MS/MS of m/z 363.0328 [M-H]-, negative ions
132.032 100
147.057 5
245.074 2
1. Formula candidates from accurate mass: C18H14F2O2S2 (-0.7 ppm), C15H13ClN4O3S (+1.1 ppm), C10H7F3N6O6 (+5.9 ppm), C15H18ClFO3S2 (+8.5 ppm); 168 CHNOPSFCl formulas within 10 ppm
2. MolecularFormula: C15H13ClN4O3S
3. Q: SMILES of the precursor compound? COc1ccc(-n2nnnc2S(=O)(=O)Cc2cccc(Cl)c2)cc1
4. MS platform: Bruker timsTOF Pro 2
5. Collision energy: 40 eV
6. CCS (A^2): 185.7
